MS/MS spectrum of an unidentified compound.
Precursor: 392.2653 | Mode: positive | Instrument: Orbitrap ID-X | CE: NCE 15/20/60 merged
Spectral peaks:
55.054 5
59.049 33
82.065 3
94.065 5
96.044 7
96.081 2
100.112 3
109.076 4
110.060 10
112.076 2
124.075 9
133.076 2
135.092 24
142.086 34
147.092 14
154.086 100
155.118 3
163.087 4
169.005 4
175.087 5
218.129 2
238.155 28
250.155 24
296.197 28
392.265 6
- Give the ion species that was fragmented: [M+H]+
- Give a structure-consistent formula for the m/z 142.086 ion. C7H12NO2+
- What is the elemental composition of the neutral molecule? C20H33N5O3
- From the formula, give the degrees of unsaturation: 7
- Tentative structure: CCC1(C)CN(C(=O)NCC2CC(=O)N(CCOC)C2c2cnn(C)c2C)C1
